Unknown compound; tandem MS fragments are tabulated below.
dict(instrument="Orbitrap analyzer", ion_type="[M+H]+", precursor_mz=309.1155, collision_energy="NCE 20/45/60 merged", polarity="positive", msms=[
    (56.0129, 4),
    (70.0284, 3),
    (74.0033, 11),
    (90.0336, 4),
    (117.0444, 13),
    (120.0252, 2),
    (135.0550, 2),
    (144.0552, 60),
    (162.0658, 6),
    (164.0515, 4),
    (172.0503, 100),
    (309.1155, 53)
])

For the [M+H]+ case the neutral comes to 309.1155 - 1.0073 = 308.1082 Da.
With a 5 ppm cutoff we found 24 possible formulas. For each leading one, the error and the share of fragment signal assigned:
C14H14F2N4O2 -0.8 ppm, 100%
C17H13FN4O +2.9 ppm, 97%
C11H20F4O3S +4.2 ppm, 76%
The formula C14H14F2N4O2 best accounts for the observed fragments, at -0.8 ppm and RDBE 9.
What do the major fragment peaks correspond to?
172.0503 C9H6N3O+, loss of C5H9F2NO
164.0515 C6H8F2NO2+, loss of C8H7N3
144.0552 C8H6N3+, loss of C6H9F2NO2
90.0336 C6H4N+, loss of C8H11F2N3O2
56.0129 C2H2NO+, loss of C12H13F2N3O
Pretty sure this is O=C(c1ccc(-c2ncn[nH]2)cc1)N1CCOC(C(F)F)C1 - formula checks out as C14H14F2N4O2.
